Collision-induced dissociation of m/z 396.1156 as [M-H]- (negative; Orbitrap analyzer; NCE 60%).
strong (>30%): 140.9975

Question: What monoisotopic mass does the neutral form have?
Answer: 397.1227
Question: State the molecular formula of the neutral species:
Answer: C18H24ClN3O3S
Question: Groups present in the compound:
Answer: amide, lactam, methoxy, thioether, benzene ring, aryl chloride
Question: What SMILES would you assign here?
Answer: COc1ccc(Cl)cc1NC(=O)CC1SC(=NC(C)C)N(C(C)C)C1=O
Question: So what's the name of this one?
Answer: N-(5-chloro-2-methoxyphenyl)-2-[3-isopropyl-2-(isopropylimino)-4-oxo-1,3-thiazolidin-5-yl]acetamide
